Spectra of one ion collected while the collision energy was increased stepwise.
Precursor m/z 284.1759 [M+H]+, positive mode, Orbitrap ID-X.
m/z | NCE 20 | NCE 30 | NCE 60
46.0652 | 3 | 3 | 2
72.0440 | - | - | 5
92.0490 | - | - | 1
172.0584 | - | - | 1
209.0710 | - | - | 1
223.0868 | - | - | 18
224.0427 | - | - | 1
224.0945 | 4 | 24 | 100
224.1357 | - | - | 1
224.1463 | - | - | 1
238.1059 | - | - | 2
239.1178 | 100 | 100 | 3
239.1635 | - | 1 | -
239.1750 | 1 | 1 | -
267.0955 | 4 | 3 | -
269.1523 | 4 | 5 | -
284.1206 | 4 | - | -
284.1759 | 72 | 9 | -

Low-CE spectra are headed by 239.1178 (C15H15N2O+); high-CE spectra are headed by 224.0945 (C14H12N2O+).
Fragments	239.1178 C15H15N2O+, 224.0945 C14H12N2O+, 223.0868 C14H11N2O+
Formula	C17H21N3O
Class	Benzene and substituted derivatives / Biphenyls and derivatives
Smiles	CN(C)C(=O)Nc1cccc(-c2ccc(N(C)C)cc2)c1
Name	Atglistatin
